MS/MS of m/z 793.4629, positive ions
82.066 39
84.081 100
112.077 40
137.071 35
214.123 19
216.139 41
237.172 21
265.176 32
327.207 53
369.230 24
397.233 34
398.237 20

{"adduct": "[2M+H]+", "formula": "C21H28N6O2", "precursor_ion": "C42H57N12O4+", "fragments": "112.077 C6H10NO+, 84.081 C5H10N+, 82.066 C5H8N+", "diagnostic_ions": "84.081 = tetrahydropyridinium (piperidine type)", "smiles": "n12nnnc1CCC(C(=O)NC1CCN(C(=O)CCc3ccccc3)CC1)CC2", "instrument": "Bruker timsTOF Pro 2", "collision_energy": "60 eV", "ccs": "269.5"}
